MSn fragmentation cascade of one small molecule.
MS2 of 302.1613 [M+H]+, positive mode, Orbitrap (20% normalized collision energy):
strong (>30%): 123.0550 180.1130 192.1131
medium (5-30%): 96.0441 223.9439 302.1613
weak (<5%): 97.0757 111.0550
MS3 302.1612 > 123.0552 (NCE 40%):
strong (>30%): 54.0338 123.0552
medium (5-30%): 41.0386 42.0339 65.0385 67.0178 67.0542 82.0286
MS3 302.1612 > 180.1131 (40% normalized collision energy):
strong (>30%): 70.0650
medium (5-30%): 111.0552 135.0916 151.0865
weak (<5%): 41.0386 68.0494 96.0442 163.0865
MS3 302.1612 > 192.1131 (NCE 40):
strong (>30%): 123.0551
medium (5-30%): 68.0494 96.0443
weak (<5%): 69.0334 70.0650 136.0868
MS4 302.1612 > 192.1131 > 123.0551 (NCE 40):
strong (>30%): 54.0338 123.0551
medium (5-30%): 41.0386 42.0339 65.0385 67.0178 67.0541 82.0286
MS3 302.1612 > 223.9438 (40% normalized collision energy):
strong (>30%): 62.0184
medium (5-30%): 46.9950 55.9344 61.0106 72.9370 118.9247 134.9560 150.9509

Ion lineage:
C15H20N5O2+ -(C9H13N3O)-> C6H7N2O+
C15H20N5O2+ -(C6H6N2O)-> C9H14N3O+
C15H20N5O2+ -(C5H6N2O)-> C10H14N3O+ -(C4H7N)-> C6H7N2O+
Question: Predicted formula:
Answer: C15H19N5O2
Question: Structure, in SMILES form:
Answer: Cc1ccc(OC2CCN(C(=O)c3c(C)n[nH]c3C)C2)nn1
